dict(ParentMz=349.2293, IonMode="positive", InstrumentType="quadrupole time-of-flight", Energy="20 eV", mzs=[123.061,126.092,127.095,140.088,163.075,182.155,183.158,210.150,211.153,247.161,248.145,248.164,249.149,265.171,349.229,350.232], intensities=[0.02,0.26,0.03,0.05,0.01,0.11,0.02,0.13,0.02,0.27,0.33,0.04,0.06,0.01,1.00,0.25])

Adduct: [M+H]+
Neutral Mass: 348.2213
Formula: C20H29FN2O2
Rdbe: 7
Groups: amide, benzene ring, aryl fluoride
Smiles: CC(C)(C)C(=O)NC1CCC(C(=O)NCCc2cccc(F)c2)CC1
Name: 4-(2,2-dimethylpropanamido)-N-[2-(3-fluorophenyl)ethyl]cyclohexane-1-carboxamide
